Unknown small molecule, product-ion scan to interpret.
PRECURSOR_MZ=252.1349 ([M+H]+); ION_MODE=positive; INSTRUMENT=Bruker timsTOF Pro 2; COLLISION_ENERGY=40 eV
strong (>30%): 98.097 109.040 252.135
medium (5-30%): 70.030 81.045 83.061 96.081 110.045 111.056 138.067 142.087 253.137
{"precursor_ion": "C12H18N3O3+", "formula": "C12H17N3O3", "rdbe": "6", "smiles": "Cn1cncc1C(=O)N1CCCC(C)(C(=O)O)C1"}
